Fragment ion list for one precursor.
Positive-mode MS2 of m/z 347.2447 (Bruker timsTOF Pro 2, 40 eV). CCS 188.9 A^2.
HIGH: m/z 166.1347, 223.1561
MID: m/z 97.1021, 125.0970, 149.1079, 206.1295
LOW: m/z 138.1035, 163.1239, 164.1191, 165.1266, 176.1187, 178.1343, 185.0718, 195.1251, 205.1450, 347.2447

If [M+H]+ is correct, the neutral compound is 347.2447 - 1.0073 = 346.2374 Da.
Considering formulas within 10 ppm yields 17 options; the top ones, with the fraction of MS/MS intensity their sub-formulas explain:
C19H30N4O2 +1.6 ppm, 99%
C16H31FN4O3 -1.7 ppm, 95%
C15H26N10 +9.3 ppm, 94%
Most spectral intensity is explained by C19H30N4O2; it sits at +1.6 ppm with RDBE 7.
Top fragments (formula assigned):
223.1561 C11H19N4O+, loss of C8H12O
206.1295 C11H16N3O+, loss of C8H15NO
205.1450 C11H17N4+, loss of C8H14O2
178.1343 C10H16N3+, loss of C9H15NO2
166.1347 C9H16N3+, loss of C10H15NO2
164.1191 C9H14N3+, loss of C10H17NO2
149.1079 C9H13N2+, loss of C10H18N2O2
125.0970 C8H13O+, loss of C11H18N4O
97.1021 C7H13+, loss of C12H18N4O2
Structural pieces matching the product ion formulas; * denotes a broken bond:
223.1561 *NCC(=O)NCc1ccnc(N(C)CC)c1
206.1295 *CC(=O)NCc1ccnc(N(C)CC)c1
166.1347 *NCc1ccnc(N(C)CC)c1
164.1191 *NCc1ccnc(N(C)CC)c1
Verdict: CCN(C)c1cc(CNC(=O)CNC(=O)CC2CCCCC2)ccn1 (formula C19H30N4O2).
